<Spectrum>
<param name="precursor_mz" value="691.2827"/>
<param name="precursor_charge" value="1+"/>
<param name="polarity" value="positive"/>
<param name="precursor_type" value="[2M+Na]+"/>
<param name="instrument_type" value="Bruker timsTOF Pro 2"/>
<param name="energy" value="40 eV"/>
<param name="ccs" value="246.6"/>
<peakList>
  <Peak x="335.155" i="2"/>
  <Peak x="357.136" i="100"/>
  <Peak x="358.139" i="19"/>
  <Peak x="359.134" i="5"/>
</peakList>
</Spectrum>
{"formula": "C16H22N4O2S"}
